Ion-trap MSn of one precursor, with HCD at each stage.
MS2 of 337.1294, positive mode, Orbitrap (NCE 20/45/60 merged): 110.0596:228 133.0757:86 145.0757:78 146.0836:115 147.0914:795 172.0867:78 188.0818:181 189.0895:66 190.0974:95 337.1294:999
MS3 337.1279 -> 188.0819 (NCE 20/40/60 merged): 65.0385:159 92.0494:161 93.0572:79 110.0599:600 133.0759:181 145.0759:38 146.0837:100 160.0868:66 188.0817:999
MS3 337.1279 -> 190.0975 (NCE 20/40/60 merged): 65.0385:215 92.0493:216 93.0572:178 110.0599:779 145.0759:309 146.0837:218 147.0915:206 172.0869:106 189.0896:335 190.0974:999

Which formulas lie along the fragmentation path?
C18H17N4O3+ -(C8H7NO2)-> C10H10N3O+
C18H17N4O3+ -(C8H5NO2)-> C10H12N3O+
Question: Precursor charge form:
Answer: [M+H]+
Question: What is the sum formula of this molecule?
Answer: C18H16N4O3
Question: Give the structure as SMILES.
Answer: N(N=Cc1ccc2c(c1)OCO2)C(=O)c1c(C)nc2cc(C)ccn12
